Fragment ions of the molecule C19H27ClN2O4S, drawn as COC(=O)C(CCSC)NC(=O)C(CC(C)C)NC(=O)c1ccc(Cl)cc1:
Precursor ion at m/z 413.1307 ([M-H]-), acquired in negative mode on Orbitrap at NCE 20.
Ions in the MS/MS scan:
strong (>30%): 154.005 337.113 413.128
medium (5-30%): 158.027 178.086 367.114
